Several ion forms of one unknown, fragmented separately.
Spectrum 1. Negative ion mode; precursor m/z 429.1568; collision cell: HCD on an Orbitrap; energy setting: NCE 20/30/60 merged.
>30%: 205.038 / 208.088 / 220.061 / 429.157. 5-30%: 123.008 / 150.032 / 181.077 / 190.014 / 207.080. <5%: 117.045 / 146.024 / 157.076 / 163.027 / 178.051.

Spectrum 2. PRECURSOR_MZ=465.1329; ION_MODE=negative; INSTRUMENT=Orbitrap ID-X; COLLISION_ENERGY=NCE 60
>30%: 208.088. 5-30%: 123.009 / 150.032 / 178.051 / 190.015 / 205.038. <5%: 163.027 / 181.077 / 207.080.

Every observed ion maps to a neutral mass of 430.1641 from 429.1568 as [M-H]-, 430.1635 from 465.1329 as [M+Cl]-.
FORMULA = C24H22N4O4
FRAGMENTS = from the [M+Cl]- precursor, 208.088 C13H10N3-, 178.051 C9H8NO3-
SMILES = COc1ccc(C(=O)NCC(=O)Nc2ccc(-n3cnc4ccccc43)cc2)cc1OC
